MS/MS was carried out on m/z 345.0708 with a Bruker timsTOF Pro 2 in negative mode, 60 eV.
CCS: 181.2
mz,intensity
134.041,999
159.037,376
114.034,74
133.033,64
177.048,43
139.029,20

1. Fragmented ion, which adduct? [M-H]-
2. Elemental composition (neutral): C17H15FN2O3S
3. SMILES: COC(=O)CC(NC(=O)c1c[nH]c2ccc(F)cc12)c1cccs1
